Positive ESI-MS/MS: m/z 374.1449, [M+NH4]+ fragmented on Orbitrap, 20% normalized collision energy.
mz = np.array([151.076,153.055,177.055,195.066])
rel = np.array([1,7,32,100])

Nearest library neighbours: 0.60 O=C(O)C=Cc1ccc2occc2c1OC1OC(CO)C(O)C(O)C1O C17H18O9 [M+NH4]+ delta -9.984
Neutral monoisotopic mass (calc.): 356.1107
Possible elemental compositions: C18H23ClFO2P (+0.7 ppm), C16H20O9 (+1.0 ppm), C9H21Cl2F3N6O (+1.3 ppm), C15H18F2N4O2S (-2.2 ppm); 52 CHNOPSFCl formulas within 5 ppm
What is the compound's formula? C16H20O9
What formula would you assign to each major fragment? 195.066 C10H11O4+, 177.055 C10H9O3+, 153.055 C8H9O3+
Loss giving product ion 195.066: C6H13NO5
Into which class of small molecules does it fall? Organic oxygen compounds > Organooxygen compounds > Carbohydrates and carbohydrate conjugates
Notes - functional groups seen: carboxylic acid; alcohol; methoxy; glycoside; benzene ring
Structure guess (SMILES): COc1ccc(C=CC(=O)O)c(OC2OC(CO)C(O)C(O)C2O)c1
Best-documented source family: Asteraceae
